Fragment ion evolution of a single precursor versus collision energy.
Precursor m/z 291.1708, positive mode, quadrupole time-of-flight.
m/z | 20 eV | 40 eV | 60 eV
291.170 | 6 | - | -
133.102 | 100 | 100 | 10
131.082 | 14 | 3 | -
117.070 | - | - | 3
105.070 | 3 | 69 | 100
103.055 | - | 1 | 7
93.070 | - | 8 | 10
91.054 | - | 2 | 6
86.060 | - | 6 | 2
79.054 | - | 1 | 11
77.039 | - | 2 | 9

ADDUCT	[M+H]+
FRAGMENTS	133.102 C10H13+, 131.082 C5H11N2O2+, 93.070 C7H9+, 79.054 C6H7+
FORMULA	C16H22N2O3
SMILES	CC(C)(C(=O)N1CCOC(C(N)=O)C1)c1ccc(C)cc1
NAME	4-[2-methyl-2-(4-methylphenyl)propanoyl]morpholine-2-carboxamide
